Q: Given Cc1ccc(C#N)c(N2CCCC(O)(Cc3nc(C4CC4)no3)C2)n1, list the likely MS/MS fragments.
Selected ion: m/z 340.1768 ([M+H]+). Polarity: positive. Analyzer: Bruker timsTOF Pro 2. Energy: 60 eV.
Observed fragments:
77.0385 | 313 [C6H5+];
80.0510 | 147 [C5H6N+];
92.0504 | 167 [C6H6N+];
95.0742 | 131 [C6H9N+];
104.0512 | 92 [C7H6N+];
117.0455 | 685 [C7H5N2+];
134.0745 | 96;
142.0522 | 90;
144.0571 | 86 [C8H6N3+];
146.0715 | 236 [C8H8N3+];
158.0710 | 194;
169.0790 | 126 [C11H9N2+];
171.0754 | 92;
171.0816 | 161;
185.1073 | 164;
196.0877 | 318 [C12H10N3+];
196.1016 | 166 [C13H12N2+];
197.0945 | 1000;
210.1042 | 143 [C13H12N3+];
212.1185 | 754
